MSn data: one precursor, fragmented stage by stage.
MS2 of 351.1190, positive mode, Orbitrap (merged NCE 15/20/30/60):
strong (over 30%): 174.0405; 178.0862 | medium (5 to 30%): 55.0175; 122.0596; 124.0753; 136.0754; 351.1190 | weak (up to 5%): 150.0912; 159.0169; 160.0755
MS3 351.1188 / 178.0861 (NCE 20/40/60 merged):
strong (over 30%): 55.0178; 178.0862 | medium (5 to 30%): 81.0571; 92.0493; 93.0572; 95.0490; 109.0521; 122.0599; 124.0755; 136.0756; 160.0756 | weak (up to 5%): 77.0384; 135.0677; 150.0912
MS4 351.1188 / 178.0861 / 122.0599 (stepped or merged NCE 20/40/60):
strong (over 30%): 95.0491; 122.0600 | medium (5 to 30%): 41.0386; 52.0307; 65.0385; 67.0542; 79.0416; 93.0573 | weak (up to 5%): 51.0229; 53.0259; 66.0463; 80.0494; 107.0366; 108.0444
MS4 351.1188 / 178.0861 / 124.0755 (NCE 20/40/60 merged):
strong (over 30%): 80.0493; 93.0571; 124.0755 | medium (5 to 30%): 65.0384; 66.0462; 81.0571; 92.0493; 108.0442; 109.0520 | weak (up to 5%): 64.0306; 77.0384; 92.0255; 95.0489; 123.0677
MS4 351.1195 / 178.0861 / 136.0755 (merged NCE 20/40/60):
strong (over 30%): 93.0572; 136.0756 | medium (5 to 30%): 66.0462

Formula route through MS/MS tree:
C17H23N2O2S2+, minus C7H11NS2 gives C10H12NO2+, minus C3H4O gives C7H8NO+
C17H23N2O2S2+, minus C7H11NS2 gives C10H12NO2+, minus C3H2O gives C7H10NO+
C17H23N2O2S2+, minus C7H11NS2 gives C10H12NO2+, minus C2H2O gives C8H10NO+
1. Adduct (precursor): [M+H]+
2. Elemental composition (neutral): C17H22N2O2S2
3. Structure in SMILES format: COc1ccc(NC(=O)CCSc2nc(C(C)(C)C)cs2)cc1
